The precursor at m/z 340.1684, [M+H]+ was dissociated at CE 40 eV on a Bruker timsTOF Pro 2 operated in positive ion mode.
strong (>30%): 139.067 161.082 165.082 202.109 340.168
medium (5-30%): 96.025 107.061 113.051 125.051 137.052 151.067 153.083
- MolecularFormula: C17H18FN7
- Candidate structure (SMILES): Fc1cccnc1N1CCN(c2ccc3nnc(C4CC4)n3n2)CC1
